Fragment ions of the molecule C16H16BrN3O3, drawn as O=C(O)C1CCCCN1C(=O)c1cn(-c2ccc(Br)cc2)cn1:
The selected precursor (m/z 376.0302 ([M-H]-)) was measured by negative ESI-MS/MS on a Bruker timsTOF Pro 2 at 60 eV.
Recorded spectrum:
78.9192, int 100 Br- | 176.0837, int 12 C9H10N3O- | 177.0669, int 2 | 178.0982, int 2 C9H12N3O- | 246.9522, int 7 C10H4BrN2O-
